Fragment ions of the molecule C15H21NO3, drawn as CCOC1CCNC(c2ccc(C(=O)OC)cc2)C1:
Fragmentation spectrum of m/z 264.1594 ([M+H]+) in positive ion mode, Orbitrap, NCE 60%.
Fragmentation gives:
**+++ (over 30%)** 45.0333 73.0644 91.0538 105.0695 117.0695 121.0643 130.0772 149.0593
